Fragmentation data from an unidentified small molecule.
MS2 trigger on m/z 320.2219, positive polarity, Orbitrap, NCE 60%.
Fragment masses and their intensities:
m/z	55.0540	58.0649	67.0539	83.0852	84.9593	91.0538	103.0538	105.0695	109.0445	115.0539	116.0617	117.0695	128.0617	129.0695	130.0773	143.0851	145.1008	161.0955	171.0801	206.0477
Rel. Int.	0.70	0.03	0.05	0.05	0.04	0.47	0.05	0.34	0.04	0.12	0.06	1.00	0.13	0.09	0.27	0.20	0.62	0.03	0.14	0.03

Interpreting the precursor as [M+H]+ gives M = 320.2219 - 1.0073, i.e. 319.2146 Da.
Candidates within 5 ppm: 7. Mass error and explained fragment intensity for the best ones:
C17H31F2NS +0.3 ppm, 18%
C19H29NO3 -0.4 ppm, 94%
C14H30ClN5O +2.3 ppm, 18%
C12H29N7OS -2.5 ppm, 18%
C12H26FN7O2 +4.5 ppm, 29%
Note: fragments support C19H29NO3 best. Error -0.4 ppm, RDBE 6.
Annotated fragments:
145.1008 C11H13+, loss of C8H17NO3
143.0851 C11H11+, loss of C8H19NO3
130.0773 C10H10+, loss of C9H20NO3
117.0695 C9H9+, loss of C10H21NO3
105.0695 C8H9+, loss of C11H21NO3
91.0538 C7H7+, loss of C12H23NO3; benzyl/tropylium
55.0540 C4H7+, loss of C15H23NO3
Give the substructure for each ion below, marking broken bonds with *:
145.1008 *CC1CCCc2ccc(*)cc21
143.0851 *CC1CCCc2ccc(*)cc21
130.0773 *c1ccc2c(c1)C(*)CCC2
55.0540 *CC(C)C
The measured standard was 8-{[(1-methoxy-4-methylpentan-2-yl)amino]methyl}-5,6,7,8-tetrahydronaphthalene-2-carboxylic acid (C19H29NO3), SMILES COCC(CC(C)C)NCC1CCCc2ccc(C(=O)O)cc21.
